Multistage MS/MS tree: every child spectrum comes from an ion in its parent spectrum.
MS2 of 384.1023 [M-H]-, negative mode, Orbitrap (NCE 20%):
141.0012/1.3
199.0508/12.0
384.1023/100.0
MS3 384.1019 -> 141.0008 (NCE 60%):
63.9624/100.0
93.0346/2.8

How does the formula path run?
C19H18N3O4S- -(C13H13N3O2)-> C6H5O2S-
1. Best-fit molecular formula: C19H19N3O4S
2. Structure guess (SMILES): CN(C)S(=O)(=O)c1ccc(C(=O)NCc2ccnc(-c3ccco3)c2)cc1
3. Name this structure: 4-(dimethylsulfamoyl)-N-{[2-(furan-2-yl)pyridin-4-yl]methyl}benzamide
